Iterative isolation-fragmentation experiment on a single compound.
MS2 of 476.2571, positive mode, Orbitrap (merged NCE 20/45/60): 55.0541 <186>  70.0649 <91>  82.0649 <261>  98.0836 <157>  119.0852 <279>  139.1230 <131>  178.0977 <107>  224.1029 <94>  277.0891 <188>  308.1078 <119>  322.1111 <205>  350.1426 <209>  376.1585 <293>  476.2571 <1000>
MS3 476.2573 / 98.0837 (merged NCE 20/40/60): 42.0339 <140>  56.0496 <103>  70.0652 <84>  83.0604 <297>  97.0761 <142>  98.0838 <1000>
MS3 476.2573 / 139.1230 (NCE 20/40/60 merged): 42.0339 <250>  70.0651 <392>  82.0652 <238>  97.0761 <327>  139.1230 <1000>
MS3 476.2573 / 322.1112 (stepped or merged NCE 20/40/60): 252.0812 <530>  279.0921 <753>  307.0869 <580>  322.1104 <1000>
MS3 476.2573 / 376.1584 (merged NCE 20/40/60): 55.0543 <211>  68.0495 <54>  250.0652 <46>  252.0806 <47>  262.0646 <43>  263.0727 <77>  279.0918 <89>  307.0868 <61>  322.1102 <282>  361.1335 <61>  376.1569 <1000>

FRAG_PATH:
C26H31FN7O+, minus C21H21FN5O gives C5H10N2+
C26H31FN7O+, minus C18H16FN5O gives C8H15N2+
C26H31FN7O+, minus C9H18N2 gives C17H13FN5O+
C26H31FN7O+, minus C5H12N2 gives C21H19FN5O+
1. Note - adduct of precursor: [M+H]+
2. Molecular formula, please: C26H30FN7O
3. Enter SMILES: C1CN(C2CCN(c3cnc4c(-c5ccnc6cc(F)c(OC)cc56)cnn4c3)CC2)CCN1C
4. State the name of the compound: ALK2-IN-4
